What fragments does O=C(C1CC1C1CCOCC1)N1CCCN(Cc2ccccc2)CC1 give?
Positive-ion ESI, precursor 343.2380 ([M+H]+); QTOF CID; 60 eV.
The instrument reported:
77.0395(0.06)[C6H5+] 79.0550(0.10)[C6H7+] 81.0707(0.05)[C6H9+] 91.0551(1.00)[C7H7+] 95.0871(0.03)[C7H11+] 97.0657(0.02)[C6H9O+] 105.0702(0.02)[C8H9+] 109.0651(0.05)[C7H9O+] 112.0765(0.03)[C6H10NO+]
Collision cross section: 182.1
